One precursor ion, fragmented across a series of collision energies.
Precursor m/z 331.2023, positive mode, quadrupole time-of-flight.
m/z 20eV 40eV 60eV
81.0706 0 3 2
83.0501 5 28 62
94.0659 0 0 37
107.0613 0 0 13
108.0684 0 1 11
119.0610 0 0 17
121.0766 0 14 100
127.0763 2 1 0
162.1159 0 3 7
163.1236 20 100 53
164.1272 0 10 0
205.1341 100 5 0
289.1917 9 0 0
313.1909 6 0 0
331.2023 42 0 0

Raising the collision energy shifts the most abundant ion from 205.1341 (C12H17N2O+) to 121.0766 (C7H9N2+).
Which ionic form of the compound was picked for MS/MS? [M+H]+. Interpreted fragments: 205.1341 C12H17N2O+; 163.1236 C10H15N2+; 121.0766 C7H9N2+; 119.0610 C7H7N2+; 108.0684 C6H8N2+; 107.0613 C6H7N2+; 94.0659 C6H8N+; 83.0501 C5H7O+. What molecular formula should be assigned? C19H26N2O3. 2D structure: CC(=O)N1CC(C)CN(C(=O)CC2CCOCC2)c2ccccc21. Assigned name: 1-(5-acetyl-3-methyl-2,3,4,5-tetrahydro-1H-1,5-benzodiazepin-1-yl)-2-(oxan-4-yl)ethan-1-one.
